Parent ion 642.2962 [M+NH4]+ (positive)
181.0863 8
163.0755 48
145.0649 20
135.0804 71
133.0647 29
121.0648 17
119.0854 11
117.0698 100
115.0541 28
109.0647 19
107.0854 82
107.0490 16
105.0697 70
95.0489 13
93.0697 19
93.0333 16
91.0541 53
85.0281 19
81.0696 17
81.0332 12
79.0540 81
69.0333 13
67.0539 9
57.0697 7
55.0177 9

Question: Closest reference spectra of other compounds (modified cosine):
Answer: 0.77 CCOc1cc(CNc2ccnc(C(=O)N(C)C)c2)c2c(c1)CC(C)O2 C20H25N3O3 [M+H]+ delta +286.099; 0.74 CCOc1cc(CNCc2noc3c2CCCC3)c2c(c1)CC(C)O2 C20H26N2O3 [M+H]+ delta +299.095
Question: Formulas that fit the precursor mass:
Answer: C27H44O16 (-0.9 ppm), C26H38F5N6O4P (+1.8 ppm), C28H46Cl2F4O6 (+2.6 ppm), C25H45N4O10PS (+4.8 ppm); 350 CHNOPSFCl formulas within 5 ppm
Question: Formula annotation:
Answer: C27H44O16
Question: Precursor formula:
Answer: C27H48NO16+
Question: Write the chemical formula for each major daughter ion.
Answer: 135.0804 C9H11O+, 117.0698 C9H9+, 107.0854 C8H11+, 105.0697 C8H9+, 79.0540 C6H7+
Question: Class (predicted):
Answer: Terpene glycosides
Question: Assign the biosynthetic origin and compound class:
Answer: Terpenoids / Monoterpenoids / Iridoids monoterpenoids
Question: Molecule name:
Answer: Kanokoside D
Question: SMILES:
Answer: CC(C)CC(=O)OC1OC=C(COC2OC(COC3OC(CO)C(O)C(O)C3O)C(O)C(O)C2O)C2CC(O)C(CO)C12
Question: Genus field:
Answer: Valeriana
Question: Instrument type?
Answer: Orbitrap ID-X
Question: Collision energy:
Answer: 60% (normalized)
